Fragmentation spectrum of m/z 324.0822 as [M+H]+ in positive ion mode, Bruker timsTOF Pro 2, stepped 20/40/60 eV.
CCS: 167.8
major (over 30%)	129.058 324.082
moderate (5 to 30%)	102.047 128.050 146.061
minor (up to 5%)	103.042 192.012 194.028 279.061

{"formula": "C14H14FN3O3S", "smiles": "NC(=O)C1CC(F)CN1S(=O)(=O)c1cccc2ncccc12"}
